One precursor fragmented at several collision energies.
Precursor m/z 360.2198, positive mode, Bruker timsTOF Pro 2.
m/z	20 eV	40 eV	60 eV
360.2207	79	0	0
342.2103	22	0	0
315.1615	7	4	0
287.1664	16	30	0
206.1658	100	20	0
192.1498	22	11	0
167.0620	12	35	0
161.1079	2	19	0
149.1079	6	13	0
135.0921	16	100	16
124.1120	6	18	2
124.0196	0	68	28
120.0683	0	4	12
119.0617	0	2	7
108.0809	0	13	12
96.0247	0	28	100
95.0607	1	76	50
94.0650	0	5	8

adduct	[M+H]+
fragments	342.2103 C19H25FN5+, 287.1664 C16H20FN4+, 192.1498 C11H18N3+, 167.0620 C8H8FN2O+, 161.1079 C10H13N2+, 149.1079 C9H13N2+, 135.0921 C8H11N2+, 124.1120 C8H14N+
formula	C19H26FN5O
smiles	N1(CC)CCCC(CN(C)C(=O)c2ccc(F)cn2)C1c1cnn(C)c1
name	N-{[(2R,3S)-1-ethyl-2-(1-methyl-1H-pyrazol-4-yl)piperidin-3-yl]methyl}-5-fluoro-N-methylpyridine-2-carboxamide
